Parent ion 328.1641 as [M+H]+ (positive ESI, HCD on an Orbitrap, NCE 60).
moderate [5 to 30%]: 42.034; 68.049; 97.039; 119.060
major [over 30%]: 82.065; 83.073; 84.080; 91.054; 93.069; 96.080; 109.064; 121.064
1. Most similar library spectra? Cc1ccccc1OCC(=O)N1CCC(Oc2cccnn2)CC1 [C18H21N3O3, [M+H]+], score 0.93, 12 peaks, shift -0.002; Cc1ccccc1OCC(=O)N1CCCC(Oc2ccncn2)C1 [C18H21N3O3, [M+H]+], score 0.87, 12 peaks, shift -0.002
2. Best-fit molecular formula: C18H21N3O3
3. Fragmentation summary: 121.064 C8H9O+; 109.064 C7H9O+; 93.069 C7H9+; 91.054 C7H7+; 83.073 C5H9N+
4. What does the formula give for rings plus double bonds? 10
5. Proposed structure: Cc1cccc(OCC(=O)N2CCC(Oc3cnccn3)CC2)c1
